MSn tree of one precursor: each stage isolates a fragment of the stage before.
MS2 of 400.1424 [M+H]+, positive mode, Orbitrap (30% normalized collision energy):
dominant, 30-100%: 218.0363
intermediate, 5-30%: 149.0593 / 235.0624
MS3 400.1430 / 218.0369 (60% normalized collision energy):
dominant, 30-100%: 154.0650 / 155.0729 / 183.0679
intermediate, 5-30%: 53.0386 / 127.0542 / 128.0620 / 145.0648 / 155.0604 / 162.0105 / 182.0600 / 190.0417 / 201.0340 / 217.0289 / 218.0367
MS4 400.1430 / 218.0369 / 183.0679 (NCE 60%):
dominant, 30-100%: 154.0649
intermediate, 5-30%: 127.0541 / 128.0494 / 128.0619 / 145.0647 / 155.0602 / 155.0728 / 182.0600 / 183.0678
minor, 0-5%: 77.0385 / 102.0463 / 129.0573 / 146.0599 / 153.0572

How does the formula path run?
C21H23ClN3O3+, minus C9H14N2O2 gives C12H9ClNO+, minus Cl gives C12H9NO+
Formula: C21H22ClN3O3
Smiles: CCOc1ccc(C(=O)N2CCC3(CC2)NC(=O)c2cccc(Cl)c2N3)cc1
Name: 8'-CHLORO-1-(4-ETHOXYBENZOYL)-3',4'-DIHYDRO-1'H-SPIRO[PIPERIDINE-4,2'-QUINAZOLIN]-4'-ONE
